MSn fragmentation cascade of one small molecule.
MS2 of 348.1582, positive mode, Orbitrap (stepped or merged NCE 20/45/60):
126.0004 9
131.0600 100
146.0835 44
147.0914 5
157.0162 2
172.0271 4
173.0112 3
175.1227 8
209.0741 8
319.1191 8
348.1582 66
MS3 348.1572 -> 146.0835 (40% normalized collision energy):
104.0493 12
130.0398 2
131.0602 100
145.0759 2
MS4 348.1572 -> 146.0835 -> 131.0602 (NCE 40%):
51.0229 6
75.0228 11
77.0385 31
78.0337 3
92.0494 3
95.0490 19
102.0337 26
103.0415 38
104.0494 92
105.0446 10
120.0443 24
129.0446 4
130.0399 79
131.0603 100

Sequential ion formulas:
C17H23ClN5O+ -(C8H13ClN3O)-> C9H10N2+ -(CH3)-> C8H7N2+
Q: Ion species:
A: [M+H]+
Q: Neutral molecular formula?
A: C17H22ClN5O
Q: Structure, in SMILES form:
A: CCN(CC)c1ccc(C=NNC(=O)c2c(Cl)c(C)nn2C)cc1
